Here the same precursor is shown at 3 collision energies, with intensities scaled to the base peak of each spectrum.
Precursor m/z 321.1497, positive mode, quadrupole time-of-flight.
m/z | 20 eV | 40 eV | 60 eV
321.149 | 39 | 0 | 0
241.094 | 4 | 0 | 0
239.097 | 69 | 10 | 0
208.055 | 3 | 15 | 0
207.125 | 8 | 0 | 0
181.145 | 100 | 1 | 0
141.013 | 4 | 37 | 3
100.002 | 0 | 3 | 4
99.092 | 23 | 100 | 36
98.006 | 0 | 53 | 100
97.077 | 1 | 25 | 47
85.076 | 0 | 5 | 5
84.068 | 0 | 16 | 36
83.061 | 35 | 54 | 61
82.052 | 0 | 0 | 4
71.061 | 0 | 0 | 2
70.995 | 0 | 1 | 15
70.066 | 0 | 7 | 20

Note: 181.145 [C9H17N4+] is the top peak at low CE, replaced by 98.006 [C4H4NS+] once the energy is high.
Determine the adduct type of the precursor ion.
[M+H]+
Proposed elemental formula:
C14H20N6OS
Suggested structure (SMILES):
CN1CCN(C(=O)NCc2cscn2)CC1c1nccn1C
